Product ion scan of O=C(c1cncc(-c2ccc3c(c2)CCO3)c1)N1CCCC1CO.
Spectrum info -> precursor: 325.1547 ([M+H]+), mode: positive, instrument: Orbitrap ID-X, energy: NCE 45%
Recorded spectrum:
- STRONG, >30%: 226.0863 [C14H12NO2+]
- MEDIUM, 5-30%: 325.1548 [C19H21N2O3+] 224.0707 [C14H10NO2+] 214.0864 198.0914 [C13H12NO+] 196.0757 [C13H10NO+] 171.0806 84.0807 [C5H10N+]
